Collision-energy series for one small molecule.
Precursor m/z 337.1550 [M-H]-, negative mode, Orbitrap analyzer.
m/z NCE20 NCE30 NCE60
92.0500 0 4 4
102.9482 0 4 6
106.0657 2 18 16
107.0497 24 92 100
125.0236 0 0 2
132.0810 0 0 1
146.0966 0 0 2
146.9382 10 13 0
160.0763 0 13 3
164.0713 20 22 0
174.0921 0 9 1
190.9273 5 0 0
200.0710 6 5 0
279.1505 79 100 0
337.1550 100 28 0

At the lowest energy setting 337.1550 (C20H21N2O3-) is the base peak; at the highest, 107.0497 (C7H7O-) is.
- Annotate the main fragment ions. 279.1505 C18H19N2O-, 164.0713 C9H10NO2-, 160.0763 C10H10NO-, 107.0497 C7H7O-, 106.0657 C7H8N-
- what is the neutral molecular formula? C20H22N2O3
- Structure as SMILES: Cc1ccccc1OCC(=O)NCC1CC(=O)N(c2ccccc2)C1
